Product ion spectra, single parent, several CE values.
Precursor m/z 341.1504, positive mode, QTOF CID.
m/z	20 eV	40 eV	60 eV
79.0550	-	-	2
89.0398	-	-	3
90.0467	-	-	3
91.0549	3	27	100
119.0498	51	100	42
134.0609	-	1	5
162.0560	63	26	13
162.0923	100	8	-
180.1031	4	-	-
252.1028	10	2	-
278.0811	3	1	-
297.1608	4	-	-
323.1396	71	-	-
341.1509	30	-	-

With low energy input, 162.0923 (C10H12NO+) is the prominent product ion; with high energy input, 91.0549 (C7H7+) is.
Question: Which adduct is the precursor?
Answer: [M+H]+
Question: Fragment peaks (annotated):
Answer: 323.1396 C19H19N2O3+, 162.0923 C10H12NO+, 162.0560 C9H8NO2+, 119.0498 C8H7O+, 91.0549 C7H7+
Question: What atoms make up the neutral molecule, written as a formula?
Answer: C19H20N2O4
Question: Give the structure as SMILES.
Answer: CN(C)C(=O)c1cccc(COC(=O)c2cc3c([nH]c2=O)CCC3)c1
